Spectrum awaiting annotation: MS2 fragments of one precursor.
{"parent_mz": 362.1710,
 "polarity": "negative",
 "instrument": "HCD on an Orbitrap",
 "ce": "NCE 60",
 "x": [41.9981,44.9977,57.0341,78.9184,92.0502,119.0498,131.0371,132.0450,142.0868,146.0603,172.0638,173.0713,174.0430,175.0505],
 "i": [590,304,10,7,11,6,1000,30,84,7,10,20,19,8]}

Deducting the [M+HCOO]- adduct from the precursor gives 362.1710 - 44.9982 = 317.1728 Da.
13 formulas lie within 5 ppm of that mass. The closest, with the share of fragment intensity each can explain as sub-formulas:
C11H24N7O2P -0.4 ppm, 98%
C10H20FN9O2 +1.3 ppm, 98%
C15H25F2N3S -2.9 ppm, 97%
C17H23N3O3 -3.6 ppm, 100%
C13H19N9O +4.9 ppm, 100%
Fragment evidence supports C17H23N3O3 and C13H19N9O equally; accepted formula C17H23N3O3 at -3.6 ppm with RDBE 8.
The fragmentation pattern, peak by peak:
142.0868 C7H12NO2-, loss of C11H12N2O3
41.9981 CNO-, loss of C17H24N2O4; cyanate
Substructures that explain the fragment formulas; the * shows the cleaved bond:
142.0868 *C(=O)NC(C)(C)C(C)(C)O
Spectrum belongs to 3-(3-hydroxy-2,3-dimethylbutan-2-yl)-1-(3-methyl-5-phenyl-1,2-oxazol-4-yl)urea (C17H23N3O3); structure given as Cc1noc(-c2ccccc2)c1NC(=O)NC(C)(C)C(C)(C)O.
